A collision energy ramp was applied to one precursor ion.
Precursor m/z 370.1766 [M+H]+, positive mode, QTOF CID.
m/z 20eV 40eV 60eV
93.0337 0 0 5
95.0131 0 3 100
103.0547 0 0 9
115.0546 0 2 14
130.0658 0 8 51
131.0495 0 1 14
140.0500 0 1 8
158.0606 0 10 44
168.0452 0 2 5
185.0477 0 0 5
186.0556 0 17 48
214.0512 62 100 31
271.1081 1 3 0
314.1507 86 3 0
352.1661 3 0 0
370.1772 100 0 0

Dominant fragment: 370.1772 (C20H24N3O4+) at low energy, 95.0131 (C5H3O2+) at high energy.
State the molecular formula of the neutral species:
C20H23N3O4
Structural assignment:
CCC(=O)N1CCCN(C(=O)c2cccc(NC(=O)c3ccco3)c2)CC1
